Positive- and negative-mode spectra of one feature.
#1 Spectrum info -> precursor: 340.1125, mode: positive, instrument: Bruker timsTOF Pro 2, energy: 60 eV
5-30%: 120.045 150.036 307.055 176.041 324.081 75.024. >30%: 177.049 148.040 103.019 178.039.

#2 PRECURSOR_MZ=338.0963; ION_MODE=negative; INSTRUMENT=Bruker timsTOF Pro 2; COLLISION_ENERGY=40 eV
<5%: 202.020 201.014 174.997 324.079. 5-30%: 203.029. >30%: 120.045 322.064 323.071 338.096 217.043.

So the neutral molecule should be 339.1052 from 340.1125 as [M+H]+; 339.1036 from 338.0963 as [M-H]-.
FORMULA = C18H17N3O2S
FRAGMENTS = from the [M+H]+ precursor, 307.055 C17H11N2O2S+, 177.049 C9H9N2S+, 148.040 C8H6NO2+, 120.045 C7H6NO+, 103.019 C7H3O+
SMILES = CC(C)c1nc2ccc(NC(=O)c3ccc(C(N)=O)cc3)cc2s1
NAME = N1-[2-(propan-2-yl)-1,3-benzothiazol-6-yl]benzene-1,4-dicarboxamide
